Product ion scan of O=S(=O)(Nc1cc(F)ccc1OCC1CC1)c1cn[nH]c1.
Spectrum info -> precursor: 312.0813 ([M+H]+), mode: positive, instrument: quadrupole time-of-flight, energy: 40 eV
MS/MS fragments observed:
>30%: 126.0353 [C6H5FNO+]	127.0430	138.0353 [C7H5FNO+]	140.0509 [C7H7FNO+] | 5-30%: 98.0406 [C5H5FN+]	113.0404 [C6H6FO+]	133.0068 [C3H5N2O2S+]	152.0497	153.0586	166.0674	181.0909 | <5%: 69.0459 [C3H5N2+]	111.0248 [C6H4FO+]	111.0485	115.0557	122.0845	124.0552 [C7H7FN+]	130.9907 [C3H3N2O2S+]
